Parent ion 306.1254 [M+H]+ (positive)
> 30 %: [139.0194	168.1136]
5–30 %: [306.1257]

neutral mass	305.1176
formula	C15H16FN3O3
fragments	168.1136 C8H14N3O+; 139.0194 C7H4FO2+
smiles	Cc1noc(C2CCN(C(=O)c3ccc(O)cc3F)CC2)n1
instrument	Bruker timsTOF Pro 2
collision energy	20 eV
ccs	172.8
